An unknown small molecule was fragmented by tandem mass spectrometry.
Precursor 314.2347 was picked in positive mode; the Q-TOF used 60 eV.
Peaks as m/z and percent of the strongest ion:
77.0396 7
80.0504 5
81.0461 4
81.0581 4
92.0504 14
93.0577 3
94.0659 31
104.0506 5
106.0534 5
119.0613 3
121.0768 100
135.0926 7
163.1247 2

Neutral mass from [M+H]+: 314.2347 - 1.0073 = 313.2274 Da.
6 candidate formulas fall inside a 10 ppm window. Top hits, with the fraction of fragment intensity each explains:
C15H28FN5O -1.2 ppm, 96%
C18H27N5 +2.5 ppm, 100%
C15H31N5S -8.3 ppm, 96%
We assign C18H27N5, which fits the MS/MS peaks best (+2.5 ppm; RDBE = 8).
Top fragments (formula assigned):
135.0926 C8H11N2+, loss of C10H17N3
121.0768 C7H9N2+, loss of C11H19N3
106.0534 C6H6N2+, loss of C12H22N3
104.0506 C7H6N+, loss of C11H22N4
94.0659 C6H8N+, loss of C12H20N4
92.0504 C6H6N+, loss of C12H22N4
81.0461 C4H5N2+, loss of C14H23N3
80.0504 C5H6N+, loss of C13H22N4
77.0396 C6H5+, loss of C12H23N5
For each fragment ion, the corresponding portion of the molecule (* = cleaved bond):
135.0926 *Cc1cccnc1N(C)C
121.0768 *c1cccnc1N(C)C
94.0659 *Cc1cccnc1*
92.0504 *Cc1cccnc1*
Best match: N-{[2-(dimethylamino)pyridin-3-yl]methyl}-1-(propan-2-yl)-4,5,6,7-tetrahydro-1H-indazol-7-amine (C18H27N5), SMILES CC(C)n1ncc2c1C(NCc1cccnc1N(C)C)CCC2
Stereochemistry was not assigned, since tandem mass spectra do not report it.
